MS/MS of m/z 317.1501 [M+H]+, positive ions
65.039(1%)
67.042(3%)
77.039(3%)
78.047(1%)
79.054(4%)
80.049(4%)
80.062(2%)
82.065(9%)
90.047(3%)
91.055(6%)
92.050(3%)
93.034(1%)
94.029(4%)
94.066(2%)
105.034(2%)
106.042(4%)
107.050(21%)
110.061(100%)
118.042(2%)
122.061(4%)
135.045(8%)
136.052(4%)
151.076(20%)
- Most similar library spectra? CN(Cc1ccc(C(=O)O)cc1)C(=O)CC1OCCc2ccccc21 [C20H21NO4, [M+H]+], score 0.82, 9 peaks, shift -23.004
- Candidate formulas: C17H20N2O4 (+1.6 ppm), C14H27ClF2OS (-3.5 ppm), C12H26F2N2OS2 (-8.3 ppm); 46 CHNOPSFCl formulas within 10 ppm
- Which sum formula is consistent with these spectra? C17H20N2O4
- State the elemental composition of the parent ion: C17H21N2O4+
- Precursor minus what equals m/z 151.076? C8H10N2O2
- Note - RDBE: 9
- Structure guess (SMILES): N(Cc1ccc(OC)c(OC)c1)C(=O)COc1ccc(C)nc1
- Instrument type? Bruker timsTOF Pro 2
- Energy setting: 60 eV
- Collision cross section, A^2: 164.5
